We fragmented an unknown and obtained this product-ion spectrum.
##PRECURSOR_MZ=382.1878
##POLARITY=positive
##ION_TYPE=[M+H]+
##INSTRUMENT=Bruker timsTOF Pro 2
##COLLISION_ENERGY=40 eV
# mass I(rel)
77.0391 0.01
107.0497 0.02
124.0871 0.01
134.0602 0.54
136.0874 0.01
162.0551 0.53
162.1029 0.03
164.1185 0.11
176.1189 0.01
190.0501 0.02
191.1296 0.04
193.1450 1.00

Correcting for [M+H]+, the parent compound comes out at 382.1878 - 1.0073 = 381.1805 Da.
Accurate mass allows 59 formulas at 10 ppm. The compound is C20H23N5O3 (+1.1 ppm, 12 rings plus double bonds).
Consistent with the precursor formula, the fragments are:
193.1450 C10H17N4+, loss of C10H7NO3
191.1296 C10H15N4+, loss of C10H9NO3
164.1185 C9H14N3+, loss of C11H10N2O3
162.0551 C9H8NO2+, loss of C11H16N4O
134.0602 C8H8NO+, loss of C12H16N4O2
Interpreted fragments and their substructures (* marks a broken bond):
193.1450 *N1CCCC(c2n[nH]c(C3CC3)n2)C1
191.1296 *N1CCCC(c2n[nH]c(C3CC3)n2)C1
162.0551 *CN1C(=O)COc2ccccc21
Identity: 4-{2-[3-(5-cyclopropyl-1H-1,2,4-triazol-3-yl)piperidin-1-yl]-2-oxoethyl}-3,4-dihydro-2H-1,4-benzoxazin-3-one, C20H23N5O3, structure O=C(CN1C(=O)COc2ccccc21)N1CCCC(c2n[nH]c(C3CC3)n2)C1.
